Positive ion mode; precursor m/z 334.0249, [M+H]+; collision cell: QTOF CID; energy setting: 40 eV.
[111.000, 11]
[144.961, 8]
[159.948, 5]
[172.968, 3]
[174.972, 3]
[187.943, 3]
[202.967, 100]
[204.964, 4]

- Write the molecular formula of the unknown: C13H13Cl2NO5
- Annotate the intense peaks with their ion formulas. 202.967 C8H5Cl2O2+, 187.943 C7H2Cl2O2+, 174.972 C7H5Cl2O+, 159.948 C6H2Cl2O+, 144.961 C6H3Cl2+, 111.000 C6H4Cl+
- Predicted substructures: carboxylic acid; amide; methoxy; benzene ring; morpholine; aryl chloride
- Propose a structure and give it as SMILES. COc1c(Cl)cc(C(=O)N2CCOCC2C(=O)O)cc1Cl
